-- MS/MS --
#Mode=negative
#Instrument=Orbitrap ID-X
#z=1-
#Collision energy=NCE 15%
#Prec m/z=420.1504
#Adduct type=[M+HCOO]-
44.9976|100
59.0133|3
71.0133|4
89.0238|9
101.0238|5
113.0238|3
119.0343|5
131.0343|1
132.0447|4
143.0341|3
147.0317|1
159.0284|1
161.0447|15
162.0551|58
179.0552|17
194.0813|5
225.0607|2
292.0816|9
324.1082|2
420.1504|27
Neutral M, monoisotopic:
375.1529
What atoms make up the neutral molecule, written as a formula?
C16H25NO9
Q: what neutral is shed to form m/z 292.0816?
C3H12O5
Biosynthesis-based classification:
Amino acids and Peptides / Amino acid glycosides
Identify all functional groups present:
alcohol, methoxy, nitrile, glycoside
What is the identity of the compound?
Simmondsin
Structure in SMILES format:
COC1CC(OC2OC(CO)C(O)C(O)C2O)C(=CC#N)C(O)C1OC
Which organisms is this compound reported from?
Simmondsia chinensis
